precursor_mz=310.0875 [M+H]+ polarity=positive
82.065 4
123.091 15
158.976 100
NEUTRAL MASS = 309.0800
CANDIDATE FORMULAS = C12H20ClNO4S (+0.2 ppm), C15H17Cl2N3 (+0.9 ppm), C9H15N3O9 (-2.0 ppm), C8H18F2NO7P (+4.3 ppm); 29 CHNOPSFCl formulas within 5 ppm
FORMULA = C15H17Cl2N3
FRAGMENTS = 158.976 C7H5Cl2+; 123.091 C7H11N2+; 82.065 C5H8N+
GROUPS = tertiary amine, benzene ring, imidazole, aryl chloride
SMILES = Cc1nccn1CC1CN(Cc2ccc(Cl)cc2Cl)C1
INSTRUMENT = Orbitrap ID-X
COLLISION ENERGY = NCE 60
